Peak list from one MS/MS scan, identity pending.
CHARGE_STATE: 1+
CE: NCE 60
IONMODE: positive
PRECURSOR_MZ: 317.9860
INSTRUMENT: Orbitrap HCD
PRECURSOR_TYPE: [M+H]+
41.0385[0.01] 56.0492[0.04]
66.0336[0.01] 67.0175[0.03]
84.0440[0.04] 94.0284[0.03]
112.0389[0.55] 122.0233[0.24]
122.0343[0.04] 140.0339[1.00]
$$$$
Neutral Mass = 316.9800
Precursor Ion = C13H9BrN3O2+
Formula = C13H8BrN3O2
Rdbe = 11
Groups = benzene ring, pyridine, aryl bromide
Smiles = O=c1[nH]cccc1-c1nc(-c2ccccc2Br)no1
Name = 3-[3-(2-BROMOPHENYL)-1,2,4-OXADIAZOL-5-YL]-1,2-DIHYDROPYRIDIN-2-ONE
